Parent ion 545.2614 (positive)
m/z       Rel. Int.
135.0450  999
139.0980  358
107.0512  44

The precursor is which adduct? [2M+H]+. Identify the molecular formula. C14H16N4O2. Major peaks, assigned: 139.0980 C6H11N4+, 135.0450 C8H7O2+. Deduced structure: Cc1cc(C(=O)N2CCC(c3nnc[nH]3)C2)ccc1O. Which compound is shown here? 2-methyl-4-[3-(4H-1,2,4-triazol-3-yl)pyrrolidine-1-carbonyl]phenol. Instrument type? Bruker timsTOF Pro 2. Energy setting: 60 eV. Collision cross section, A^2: 232.9.
